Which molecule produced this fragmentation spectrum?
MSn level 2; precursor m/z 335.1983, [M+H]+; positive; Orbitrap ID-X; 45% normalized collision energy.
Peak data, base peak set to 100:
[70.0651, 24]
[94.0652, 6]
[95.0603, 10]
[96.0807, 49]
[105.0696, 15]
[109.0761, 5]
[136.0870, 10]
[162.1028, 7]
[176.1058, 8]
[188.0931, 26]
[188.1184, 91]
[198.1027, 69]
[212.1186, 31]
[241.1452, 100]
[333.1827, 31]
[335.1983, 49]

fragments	241.1452 C14H17N4+, 198.1027 C12H12N3+, 188.1184 C11H14N3+
formula	C19H22N6
groups	tertiary amine, benzene ring, piperidine, pyrimidine
smiles	Cc1ccnc(CN2CCC(c3nc(-c4ccccc4)n[nH]3)CC2)n1
